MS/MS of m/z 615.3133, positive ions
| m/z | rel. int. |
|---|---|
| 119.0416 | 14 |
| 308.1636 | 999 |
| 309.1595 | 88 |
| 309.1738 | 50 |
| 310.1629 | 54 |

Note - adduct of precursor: [2M+H]+. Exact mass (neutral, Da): 307.1532. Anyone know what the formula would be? C15H21N3O4. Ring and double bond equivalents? 7. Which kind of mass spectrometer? Bruker timsTOF Pro 2. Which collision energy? 20 eV. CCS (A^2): 240.7.
